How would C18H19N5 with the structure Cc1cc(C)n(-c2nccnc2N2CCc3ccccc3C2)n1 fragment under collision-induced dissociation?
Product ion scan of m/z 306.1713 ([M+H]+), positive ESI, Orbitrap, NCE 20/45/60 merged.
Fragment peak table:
strong (>30%): 202.1086 306.1711
medium (5-30%): 115.0541 161.0821
weak (<5%): 82.0649 117.0697 134.0712 175.0978 185.0821 186.0774 187.0851 225.1135 249.1134
